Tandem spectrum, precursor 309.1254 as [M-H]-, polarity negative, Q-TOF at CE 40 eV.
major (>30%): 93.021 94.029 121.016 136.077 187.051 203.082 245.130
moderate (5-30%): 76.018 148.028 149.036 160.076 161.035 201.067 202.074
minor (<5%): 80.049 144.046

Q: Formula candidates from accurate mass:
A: C15H19FN2O4 (-0.7 ppm), C15H22ClF3O (+5.0 ppm), C13H19ClN6O (+5.8 ppm), C13H18F4N2O2 (+7.2 ppm); 39 CHNOPSFCl formulas within 10 ppm
Q: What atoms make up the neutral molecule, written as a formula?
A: C15H19FN2O4
Q: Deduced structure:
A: CC(C)Oc1ccc(C(=O)N2CC(F)CC2CC(=O)O)cn1
